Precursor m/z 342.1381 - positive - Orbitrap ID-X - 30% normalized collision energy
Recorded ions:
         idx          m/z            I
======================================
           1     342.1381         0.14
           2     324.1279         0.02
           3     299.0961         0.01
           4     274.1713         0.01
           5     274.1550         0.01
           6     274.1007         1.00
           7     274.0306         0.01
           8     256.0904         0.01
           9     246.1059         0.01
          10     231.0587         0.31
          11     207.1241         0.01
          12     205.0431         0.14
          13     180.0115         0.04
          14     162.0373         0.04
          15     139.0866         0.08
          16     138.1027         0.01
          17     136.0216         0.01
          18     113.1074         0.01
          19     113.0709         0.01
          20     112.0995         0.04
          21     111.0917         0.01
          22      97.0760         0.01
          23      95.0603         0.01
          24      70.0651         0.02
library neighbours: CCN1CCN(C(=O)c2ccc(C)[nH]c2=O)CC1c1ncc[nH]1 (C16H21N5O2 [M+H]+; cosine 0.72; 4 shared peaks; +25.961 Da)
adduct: [M+H]+
candidate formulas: C17H19N5OS (-0.6 ppm), C13H22ClF2N3O3 (-2.8 ppm), C14H26ClFNO3P (-4.3 ppm); 27 CHNOPSFCl formulas within 5 ppm
formula: C17H19N5OS
fragments: 274.1007 C14H16N3OS+, 231.0587 C12H11N2OS+, 205.0431 C10H9N2OS+, 139.0866 C7H11N2O+, 112.0995 C6H12N2+
rdbe: 11
smiles: n1cccn1CCN1CCN(C(=O)c2nc3ccccc3s2)CC1
name: (4-(2-(1H-pyrazol-1-yl)ethyl)piperazin-1-yl)(benzo)d(thiazol-2-yl)methanone
